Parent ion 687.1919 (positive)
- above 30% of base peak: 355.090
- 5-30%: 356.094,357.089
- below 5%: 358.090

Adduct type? [2M+Na]+
Formula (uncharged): C14H18F2N2O3S
Instrument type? Bruker timsTOF Pro 2
Collision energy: stepped 20/40/60 eV
Collision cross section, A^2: 243.3
